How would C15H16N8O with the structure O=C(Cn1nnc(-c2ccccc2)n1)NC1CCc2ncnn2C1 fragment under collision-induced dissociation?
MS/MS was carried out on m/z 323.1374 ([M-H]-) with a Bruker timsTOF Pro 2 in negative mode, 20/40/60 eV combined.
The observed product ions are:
<peaks>
mz 89.040, int 5
mz 102.036, int 78
mz 104.051, int 18
mz 117.046, int 39
mz 119.050, int 2
mz 120.057, int 3
mz 145.052, int 48
mz 159.068, int 100
mz 163.063, int 18
mz 295.131, int 2
mz 323.138, int 90
</peaks>
CCS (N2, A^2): 181.2
